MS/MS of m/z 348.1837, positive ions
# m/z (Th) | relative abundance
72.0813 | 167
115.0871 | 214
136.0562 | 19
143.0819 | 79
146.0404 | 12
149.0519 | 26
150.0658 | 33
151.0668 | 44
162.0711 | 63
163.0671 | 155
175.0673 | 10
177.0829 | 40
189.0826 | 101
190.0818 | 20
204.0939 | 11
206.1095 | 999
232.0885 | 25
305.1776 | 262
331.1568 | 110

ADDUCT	[M+H]+
FORMULA	C17H22FN5O2
FRAGMENTS	305.1776 C16H22FN4O+, 206.1095 C11H13FN3+, 115.0871 C5H11N2O+
RDBE	9
GROUPS	amide; aniline nitrogen; nitrile; urea; benzene ring; piperazine; aryl fluoride
SMILES	CCCC(NC(N)=O)C(=O)N1CCN(c2cccc(F)c2C#N)CC1
INSTRUMENT	Bruker timsTOF Pro 2
COLLISION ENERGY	20/40/60 eV combined
CCS	261.2
